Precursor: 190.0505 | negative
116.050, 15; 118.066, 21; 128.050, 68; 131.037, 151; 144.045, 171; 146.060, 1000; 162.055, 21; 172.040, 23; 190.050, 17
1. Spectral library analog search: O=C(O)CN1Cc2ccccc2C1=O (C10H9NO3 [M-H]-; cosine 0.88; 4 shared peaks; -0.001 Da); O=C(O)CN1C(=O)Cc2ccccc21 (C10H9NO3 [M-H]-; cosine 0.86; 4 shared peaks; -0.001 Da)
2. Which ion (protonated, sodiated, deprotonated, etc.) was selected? [M-H]-
3. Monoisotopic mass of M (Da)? 191.0582
4. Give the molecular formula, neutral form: C10H9NO3
5. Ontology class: Organoheterocyclic compounds > Indoles and derivatives
6. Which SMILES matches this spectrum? O=C(O)CC1C(=O)Nc2ccccc21
7. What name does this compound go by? Oxindole-3-acetic acid
8. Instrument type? Orbitrap ID-X
9. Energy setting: 30% (normalized)
